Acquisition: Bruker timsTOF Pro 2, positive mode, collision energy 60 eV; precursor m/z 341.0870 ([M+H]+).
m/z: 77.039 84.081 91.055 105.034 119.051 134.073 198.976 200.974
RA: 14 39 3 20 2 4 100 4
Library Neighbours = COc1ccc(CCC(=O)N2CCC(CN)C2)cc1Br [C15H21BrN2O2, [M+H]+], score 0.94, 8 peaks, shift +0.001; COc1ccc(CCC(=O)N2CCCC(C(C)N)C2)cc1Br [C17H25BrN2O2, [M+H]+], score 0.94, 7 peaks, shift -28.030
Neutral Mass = 340.0786
Formula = C15H21BrN2O2
Precursor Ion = C15H22BrN2O2+
Smiles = COc1ccc(CCC(=O)N2CCCC2CN)cc1Br
